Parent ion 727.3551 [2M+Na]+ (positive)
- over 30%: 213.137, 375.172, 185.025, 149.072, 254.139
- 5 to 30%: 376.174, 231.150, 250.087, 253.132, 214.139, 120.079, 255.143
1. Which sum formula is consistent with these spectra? C18H28N2O3S
2. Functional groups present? sulfone, pyridine
3. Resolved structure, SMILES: Cc1ccn(C(=O)CS(=O)(=O)CC(C)C)c(=NC2CCCCC2)c1
4. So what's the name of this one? 1-[2-(cyclohexylimino)-4-methyl-1,2-dihydropyridin-1-yl]-2-(2-methylpropanesulfonyl)ethan-1-one
5. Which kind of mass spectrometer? Bruker timsTOF Pro 2
6. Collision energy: 60 eV
7. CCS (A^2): 277.6
